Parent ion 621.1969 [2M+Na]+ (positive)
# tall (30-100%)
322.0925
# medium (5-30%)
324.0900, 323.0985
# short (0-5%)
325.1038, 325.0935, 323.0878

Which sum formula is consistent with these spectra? C13H18ClN3O3
MS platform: Bruker timsTOF Pro 2
CE: 20 eV
CCS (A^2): 223.2
